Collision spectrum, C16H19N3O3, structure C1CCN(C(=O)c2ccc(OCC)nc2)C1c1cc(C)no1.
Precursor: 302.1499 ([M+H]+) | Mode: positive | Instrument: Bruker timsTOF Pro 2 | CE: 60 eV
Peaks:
122.024 100
111.092 4
94.029 63
84.044 4
70.065 33
66.034 10
